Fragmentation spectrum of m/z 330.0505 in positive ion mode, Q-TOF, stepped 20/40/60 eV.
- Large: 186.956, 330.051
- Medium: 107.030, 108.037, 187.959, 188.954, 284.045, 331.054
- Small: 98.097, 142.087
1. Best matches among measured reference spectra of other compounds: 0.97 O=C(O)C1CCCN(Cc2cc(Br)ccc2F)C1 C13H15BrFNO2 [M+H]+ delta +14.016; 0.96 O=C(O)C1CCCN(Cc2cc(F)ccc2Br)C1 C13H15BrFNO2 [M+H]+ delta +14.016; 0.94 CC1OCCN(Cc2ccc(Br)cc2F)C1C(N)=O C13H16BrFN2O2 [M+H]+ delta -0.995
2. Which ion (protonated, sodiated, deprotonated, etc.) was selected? [M+H]+
3. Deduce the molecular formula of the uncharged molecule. C14H17BrFNO2
4. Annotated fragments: 284.045 C13H16BrFN+, 186.956 C7H5BrF+, 108.037 C7H5F+, 107.030 C7H4F+, 98.097 C6H12N+
5. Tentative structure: CC1CCCC(C(=O)O)N1Cc1cc(F)ccc1Br
